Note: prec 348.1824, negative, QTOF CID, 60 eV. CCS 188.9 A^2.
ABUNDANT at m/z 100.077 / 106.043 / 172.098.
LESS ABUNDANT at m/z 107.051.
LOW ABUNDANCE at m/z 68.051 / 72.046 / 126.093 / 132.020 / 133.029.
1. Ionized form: [M-H]-
2. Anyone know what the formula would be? C19H27NO5
3. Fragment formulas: 172.098 C8H14NO3-; 107.051 C7H7O-; 106.043 C7H6O-; 100.077 C5H10NO-; 72.046 C3H6NO-
4. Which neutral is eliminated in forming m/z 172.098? C11H12O2
5. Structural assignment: CC(C)Oc1ccccc1CC(=O)N(CCC(=O)O)C1CCOCC1
